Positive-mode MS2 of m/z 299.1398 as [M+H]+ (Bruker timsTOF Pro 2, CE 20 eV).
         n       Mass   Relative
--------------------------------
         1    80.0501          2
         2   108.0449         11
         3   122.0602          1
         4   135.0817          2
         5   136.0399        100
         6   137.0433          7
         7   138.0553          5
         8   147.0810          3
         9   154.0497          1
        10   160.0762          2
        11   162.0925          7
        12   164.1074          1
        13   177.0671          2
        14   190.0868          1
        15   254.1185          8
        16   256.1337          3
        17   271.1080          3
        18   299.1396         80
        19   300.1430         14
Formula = C17H18N2O3
Smiles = COc1ccc2c(c1)CN(C(=O)c1ncoc1C1CC1)CC2
Name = 2-(5-cyclopropyl-1,3-oxazole-4-carbonyl)-7-methoxy-1,2,3,4-tetrahydroisoquinoline
